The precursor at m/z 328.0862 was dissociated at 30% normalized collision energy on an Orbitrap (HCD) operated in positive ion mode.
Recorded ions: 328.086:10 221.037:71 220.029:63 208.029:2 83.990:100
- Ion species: [M+H]+
- Which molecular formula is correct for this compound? C15H13N5O2S
- Structural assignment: Cc1ccc(OCc2nnc3sc(-c4cc(C)on4)nn23)cc1
